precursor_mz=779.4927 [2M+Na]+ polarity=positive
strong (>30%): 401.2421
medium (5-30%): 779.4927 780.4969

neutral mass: 378.2519
formula: C21H34N2O4
precursor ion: C42H68N4NaO8+
rdbe: 6
instrument: Bruker timsTOF Pro 2
collision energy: 20 eV
ccs: 275.7
